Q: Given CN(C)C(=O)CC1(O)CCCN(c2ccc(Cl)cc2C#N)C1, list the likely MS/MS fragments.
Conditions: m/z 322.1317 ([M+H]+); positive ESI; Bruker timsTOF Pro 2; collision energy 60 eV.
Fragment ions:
|mz|INTENSITY|
|:-:|:-:|
|163.006|516|
|181.077|502|
|195.093|481|
|196.099|332|
|215.038|692|
|216.045|1000|
|217.040|406|
